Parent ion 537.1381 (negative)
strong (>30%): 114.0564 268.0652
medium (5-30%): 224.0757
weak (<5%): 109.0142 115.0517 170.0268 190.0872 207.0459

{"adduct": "[2M-H]-", "neutral_mass": "269.0722", "formula": "C12H15NO4S", "name": "3-[(oxolan-3-yl)formamido]-3-(thiophen-2-yl)propanoic acid", "smiles": "O=C(O)CC(NC(=O)C1CCOC1)c1cccs1", "instrument": "Bruker timsTOF Pro 2", "collision_energy": "40 eV", "ccs": "219.9"}
